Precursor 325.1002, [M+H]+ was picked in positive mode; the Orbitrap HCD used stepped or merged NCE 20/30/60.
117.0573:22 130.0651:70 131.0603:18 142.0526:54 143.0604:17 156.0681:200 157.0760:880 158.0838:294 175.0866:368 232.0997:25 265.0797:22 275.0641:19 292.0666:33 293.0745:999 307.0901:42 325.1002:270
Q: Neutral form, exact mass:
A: 324.0932
Q: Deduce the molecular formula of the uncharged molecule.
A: C18H16N2O2S
Q: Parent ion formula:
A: C18H17N2O2S+
Q: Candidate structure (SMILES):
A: COC(=O)c1ccccc1SCc1nc2ccccc2nc1C
